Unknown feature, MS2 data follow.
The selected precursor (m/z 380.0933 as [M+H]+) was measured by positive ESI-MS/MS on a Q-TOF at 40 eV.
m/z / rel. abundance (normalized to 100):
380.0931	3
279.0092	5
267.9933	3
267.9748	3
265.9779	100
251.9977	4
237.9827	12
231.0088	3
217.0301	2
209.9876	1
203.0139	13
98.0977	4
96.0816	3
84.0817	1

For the [M+H]+ case the neutral comes to 380.0933 - 1.0073 = 379.0860 Da.
Elemental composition C18H19Cl2N3O2 (+1.6 ppm, RDBE 10), picked from 145 formulas within 10 ppm.
Assigned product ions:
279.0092 C13H9Cl2N2O+, loss of C5H11NO
267.9933 C12H8Cl2NO2+, loss of C6H12N2
265.9779 C12H6Cl2NO2+, loss of C6H14N2
237.9827 C11H6Cl2NO+, loss of C7H14N2O
98.0977 C6H12N+, loss of C12H8Cl2N2O2
Possible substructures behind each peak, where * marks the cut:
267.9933 *C(=O)c1ccc(Oc2cccc(Cl)c2Cl)nc1
265.9779 *C(=O)c1ccc(Oc2cccc(Cl)c2Cl)nc1
237.9827 *c1ccc(Oc2cccc(Cl)c2Cl)nc1
98.0977 *CC1CCN(C)C1
We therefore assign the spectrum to CN1CCC(CNC(=O)c2ccc(Oc3cccc(Cl)c3Cl)nc2)C1, a compound of formula C18H19Cl2N3O2.
